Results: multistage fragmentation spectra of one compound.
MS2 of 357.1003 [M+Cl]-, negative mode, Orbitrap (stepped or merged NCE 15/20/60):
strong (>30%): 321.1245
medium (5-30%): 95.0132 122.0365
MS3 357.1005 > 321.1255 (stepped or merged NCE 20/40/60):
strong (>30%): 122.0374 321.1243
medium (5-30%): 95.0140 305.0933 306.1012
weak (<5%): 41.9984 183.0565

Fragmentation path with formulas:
C19H18ClN2O3- -(ClH)-> C19H17N2O3-
FORMULA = C19H18N2O3
NAME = 3,5-dimethoxy-N-(2-methylquinolin-5-yl)benzamide
SMILES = COc1cc(OC)cc(C(=O)Nc2cccc3nc(C)ccc23)c1
